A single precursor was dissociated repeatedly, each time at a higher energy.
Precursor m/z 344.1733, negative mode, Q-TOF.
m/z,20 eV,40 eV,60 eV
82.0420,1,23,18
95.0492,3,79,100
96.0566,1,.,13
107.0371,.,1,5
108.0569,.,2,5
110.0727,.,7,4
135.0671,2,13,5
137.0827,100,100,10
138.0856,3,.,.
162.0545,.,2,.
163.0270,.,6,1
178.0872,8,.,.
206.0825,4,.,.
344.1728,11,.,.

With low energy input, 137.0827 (C6H9N4-) is the prominent product ion; with high energy input, 95.0492 (C6H7O-) is.
Precursor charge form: [M-H]-
What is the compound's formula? C17H23N5O3
Structure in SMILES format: CCOc1cc(CNC(=O)N2CCn3nc(C)nc3C2)ccc1OC
